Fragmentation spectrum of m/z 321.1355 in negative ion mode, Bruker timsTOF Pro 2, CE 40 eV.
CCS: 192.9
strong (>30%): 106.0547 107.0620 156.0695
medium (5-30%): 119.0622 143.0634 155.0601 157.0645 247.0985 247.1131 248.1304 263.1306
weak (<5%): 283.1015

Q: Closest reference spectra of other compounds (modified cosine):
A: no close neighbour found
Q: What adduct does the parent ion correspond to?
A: [M-H]-
Q: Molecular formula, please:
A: C18H18N4O2
Q: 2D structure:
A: O=C(CO)Nc1cccc(NCc2ccc(-n3ccnc3)cc2)c1
